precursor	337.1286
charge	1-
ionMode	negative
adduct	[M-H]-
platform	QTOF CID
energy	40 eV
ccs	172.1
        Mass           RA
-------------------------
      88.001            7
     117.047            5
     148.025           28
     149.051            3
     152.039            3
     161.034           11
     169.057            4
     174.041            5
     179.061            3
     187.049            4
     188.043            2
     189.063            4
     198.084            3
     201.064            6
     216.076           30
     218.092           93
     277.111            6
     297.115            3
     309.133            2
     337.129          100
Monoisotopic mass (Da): 338.1354. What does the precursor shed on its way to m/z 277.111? F3H3. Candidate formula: C16H17F3N4O. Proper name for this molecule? 3-methyl-2-{3-[5-(trifluoromethyl)-1H-imidazol-2-yl]piperidine-1-carbonyl}pyridine. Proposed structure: Cc1cccnc1C(=O)N1CCCC(c2ncc(C(F)(F)F)[nH]2)C1.
